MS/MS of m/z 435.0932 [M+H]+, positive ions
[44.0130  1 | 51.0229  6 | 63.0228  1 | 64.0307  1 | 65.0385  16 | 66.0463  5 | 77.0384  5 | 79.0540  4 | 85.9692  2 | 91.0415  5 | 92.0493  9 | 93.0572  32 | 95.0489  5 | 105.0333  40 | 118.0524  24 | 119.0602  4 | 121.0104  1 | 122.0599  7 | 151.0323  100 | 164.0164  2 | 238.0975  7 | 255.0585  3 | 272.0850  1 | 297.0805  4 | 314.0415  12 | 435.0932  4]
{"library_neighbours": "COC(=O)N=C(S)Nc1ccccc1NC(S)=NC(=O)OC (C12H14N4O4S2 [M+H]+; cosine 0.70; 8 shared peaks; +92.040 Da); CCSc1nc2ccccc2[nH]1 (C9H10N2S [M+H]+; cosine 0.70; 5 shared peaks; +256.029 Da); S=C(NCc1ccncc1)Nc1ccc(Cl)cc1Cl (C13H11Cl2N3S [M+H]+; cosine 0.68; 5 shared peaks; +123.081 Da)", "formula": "C22H18N4O2S2", "precursor_ion": "C22H19N4O2S2+", "fragments": "314.0415 C15H12N3OS2+; 151.0323 C7H7N2S+; 105.0333 C7H5O+; 93.0572 C6H7N+; 92.0493 C6H6N+", "diagnostic_ions": "105.0333 = benzoyl, 77.0384 = phenyl", "rdbe": "16", "smiles": "O=C(NC(=S)Nc1ccccc1NC(=S)NC(=O)c1ccccc1)c1ccccc1", "instrument": "Orbitrap ID-X, MSn scans merged into one pseudo-MS2", "collision_energy": "merged NCE 15/20/40/60"}
